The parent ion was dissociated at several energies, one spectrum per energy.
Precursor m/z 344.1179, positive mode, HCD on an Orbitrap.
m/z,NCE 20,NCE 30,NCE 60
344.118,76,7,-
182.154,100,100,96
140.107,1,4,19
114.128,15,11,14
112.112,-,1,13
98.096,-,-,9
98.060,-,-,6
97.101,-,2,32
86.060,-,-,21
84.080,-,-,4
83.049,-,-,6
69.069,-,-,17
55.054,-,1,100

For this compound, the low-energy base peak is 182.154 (C11H20NO+) and the high-energy base peak is 55.054 (C4H7+).
Adduct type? [M+H]+. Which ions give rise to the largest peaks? 182.154 C11H20NO+, 140.107 C8H14NO+, 114.128 C7H16N+, 112.112 C7H14N+, 97.101 C7H13+, 86.060 C4H8NO+, 69.069 C5H9+, 55.054 C4H7+. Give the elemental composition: C17H23Cl2NO2. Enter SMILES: CC1CC(C)CN(C(=O)CCCOc2ccc(Cl)cc2Cl)C1.
